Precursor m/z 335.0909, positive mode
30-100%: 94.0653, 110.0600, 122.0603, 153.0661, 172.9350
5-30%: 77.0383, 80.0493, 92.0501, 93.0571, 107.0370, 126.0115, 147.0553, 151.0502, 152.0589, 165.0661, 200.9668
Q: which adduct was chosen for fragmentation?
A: [M+H]+
Q: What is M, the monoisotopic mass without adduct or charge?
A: 334.0833
Q: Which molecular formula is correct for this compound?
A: C15H15ClN4O3
Q: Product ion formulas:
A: 165.0661 C8H9N2O2+; 153.0661 C7H9N2O2+; 151.0502 C7H7N2O2+; 126.0115 C6H5ClN+; 122.0603 C7H8NO+; 94.0653 C6H8N+; 93.0571 C6H7N+; 80.0493 C5H6N+
Q: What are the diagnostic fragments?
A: 77.0383 = phenyl
Q: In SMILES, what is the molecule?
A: O=C(Nc1ccccc1Cl)N1CCC(c2cc(=O)[nH]c(=O)[nH]2)C1
Q: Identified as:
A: N-(2-chlorophenyl)-3-(2,6-dioxo-1,2,3,6-tetrahydropyrimidin-4-yl)pyrrolidine-1-carboxamide
Q: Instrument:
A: Bruker timsTOF Pro 2
Q: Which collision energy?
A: 60 eV
Q: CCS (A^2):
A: 173.3
